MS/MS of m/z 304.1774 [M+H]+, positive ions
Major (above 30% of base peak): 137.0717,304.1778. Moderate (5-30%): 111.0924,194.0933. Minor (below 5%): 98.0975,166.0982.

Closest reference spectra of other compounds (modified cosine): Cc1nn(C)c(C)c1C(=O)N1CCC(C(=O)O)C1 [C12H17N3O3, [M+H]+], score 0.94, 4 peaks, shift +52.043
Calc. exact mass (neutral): 303.1695
Which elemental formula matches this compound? C15H21N5O2
Which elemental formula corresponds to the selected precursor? C15H22N5O2+
Proposed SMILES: Cc1nn(C)c(C)c1C(=O)N1CCCCCC1c1ncon1
What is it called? 2-(1,2,4-oxadiazol-3-yl)-1-(1,3,5-trimethyl-1H-pyrazole-4-carbonyl)azepane
Instrument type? Bruker timsTOF Pro 2
Energy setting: 20 eV
Collision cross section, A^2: 170.3
